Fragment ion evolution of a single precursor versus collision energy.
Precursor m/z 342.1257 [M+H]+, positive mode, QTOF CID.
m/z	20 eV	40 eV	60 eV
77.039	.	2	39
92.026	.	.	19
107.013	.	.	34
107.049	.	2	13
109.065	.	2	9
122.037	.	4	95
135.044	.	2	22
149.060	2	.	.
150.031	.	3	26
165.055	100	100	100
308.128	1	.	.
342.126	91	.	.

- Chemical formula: C18H16FN3O3
- What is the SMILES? COc1ccc(C(=O)Nc2cnn(-c3ccccc3F)c2)c(OC)c1
- Exam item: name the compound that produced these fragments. N-[1-(2-fluorophenyl)-1H-pyrazol-4-yl]-2,4-dimethoxybenzamide
